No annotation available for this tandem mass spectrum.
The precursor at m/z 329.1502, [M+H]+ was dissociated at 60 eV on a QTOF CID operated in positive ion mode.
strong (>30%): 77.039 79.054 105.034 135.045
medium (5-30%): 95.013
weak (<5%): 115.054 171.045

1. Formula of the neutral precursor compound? C18H20N2O4
2. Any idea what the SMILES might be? c12cccc(CNC3CCN(C(=O)c4ccoc4)CC3)c1OCO2
